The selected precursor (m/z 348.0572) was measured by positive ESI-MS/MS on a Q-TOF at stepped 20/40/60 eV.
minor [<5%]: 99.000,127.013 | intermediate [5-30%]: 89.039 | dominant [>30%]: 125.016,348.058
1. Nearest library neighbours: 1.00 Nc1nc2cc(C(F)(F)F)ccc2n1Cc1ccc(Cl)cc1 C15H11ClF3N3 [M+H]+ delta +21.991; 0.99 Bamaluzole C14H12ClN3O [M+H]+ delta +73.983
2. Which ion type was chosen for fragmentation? [M+H]+
3. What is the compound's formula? C16H14ClN3O2S
4. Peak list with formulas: 125.016 C7H6Cl+, 89.039 C7H5+
5. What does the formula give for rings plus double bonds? 11
6. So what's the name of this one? N-[(2-chlorophenyl)methyl]-6-methanesulfonylquinazolin-4-amine
7. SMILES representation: CS(=O)(=O)c1ccc2ncnc(NCc3ccccc3Cl)c2c1
